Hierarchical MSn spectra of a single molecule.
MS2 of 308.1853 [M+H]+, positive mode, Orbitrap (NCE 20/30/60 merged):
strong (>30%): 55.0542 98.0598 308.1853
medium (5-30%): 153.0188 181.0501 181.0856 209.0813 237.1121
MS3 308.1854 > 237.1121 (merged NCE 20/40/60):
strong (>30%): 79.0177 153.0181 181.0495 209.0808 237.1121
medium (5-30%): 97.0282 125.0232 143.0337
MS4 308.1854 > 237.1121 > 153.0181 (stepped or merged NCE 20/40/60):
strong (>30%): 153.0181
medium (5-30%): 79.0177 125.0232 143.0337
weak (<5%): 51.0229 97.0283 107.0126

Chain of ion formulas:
C17H26NO4+ -(C4H9N)-> C13H17O4+
{"formula": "C17H25NO4", "smiles": "CCOc1cc(C(=O)N2CCCC2)cc(OCC)c1OCC"}
